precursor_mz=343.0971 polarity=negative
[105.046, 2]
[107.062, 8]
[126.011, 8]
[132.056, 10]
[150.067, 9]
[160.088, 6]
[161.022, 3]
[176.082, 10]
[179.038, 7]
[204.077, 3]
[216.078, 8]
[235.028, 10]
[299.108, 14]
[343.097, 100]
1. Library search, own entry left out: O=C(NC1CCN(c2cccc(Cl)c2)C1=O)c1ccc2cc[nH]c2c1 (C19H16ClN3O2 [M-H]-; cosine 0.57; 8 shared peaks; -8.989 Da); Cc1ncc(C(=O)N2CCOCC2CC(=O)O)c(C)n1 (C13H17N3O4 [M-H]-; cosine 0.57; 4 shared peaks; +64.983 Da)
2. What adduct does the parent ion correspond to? [M-H]-
3. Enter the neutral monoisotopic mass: 344.1040
4. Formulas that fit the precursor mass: C17H17ClN4O2 (+1.1 ppm), C12H20ClF3N4S (-1.6 ppm), C18H12N6O2 (+6.4 ppm); 90 CHNOPSFCl formulas within 10 ppm
5. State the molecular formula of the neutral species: C17H17ClN4O2
6. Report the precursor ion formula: C17H16ClN4O2-
7. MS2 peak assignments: 299.108 C16H16ClN4-, 176.082 C9H10N3O-, 132.056 C7H6N3-
8. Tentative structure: O=C(NC1CCN(c2cccc(Cl)c2)C1=O)c1n[nH]c2c1CCC2
9. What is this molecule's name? N-[1-(3-chlorophenyl)-2-oxopyrrolidin-3-yl]-1H,4H,5H,6H-cyclopenta[c]pyrazole-3-carboxamide
10. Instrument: Bruker timsTOF Pro 2
11. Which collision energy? stepped 20/40/60 eV
12. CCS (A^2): 190.0
